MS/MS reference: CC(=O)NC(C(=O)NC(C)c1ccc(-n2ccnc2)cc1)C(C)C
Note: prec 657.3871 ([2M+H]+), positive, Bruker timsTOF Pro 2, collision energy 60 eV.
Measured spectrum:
strong (>30%): 171.091
medium (5-30%): 172.085 114.089
